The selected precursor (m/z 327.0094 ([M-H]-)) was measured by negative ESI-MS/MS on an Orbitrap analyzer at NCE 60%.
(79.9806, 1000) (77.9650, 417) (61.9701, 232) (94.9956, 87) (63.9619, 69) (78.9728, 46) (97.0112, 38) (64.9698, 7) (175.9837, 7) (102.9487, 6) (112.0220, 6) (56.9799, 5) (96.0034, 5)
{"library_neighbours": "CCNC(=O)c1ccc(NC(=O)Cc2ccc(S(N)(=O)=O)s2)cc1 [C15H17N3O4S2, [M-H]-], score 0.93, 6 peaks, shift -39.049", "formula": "C10H11F3N2O3S2", "smiles": "O=S(N)(=O)c1ccc(CC(=O)NC2(C(F)(F)F)CC2)s1"}
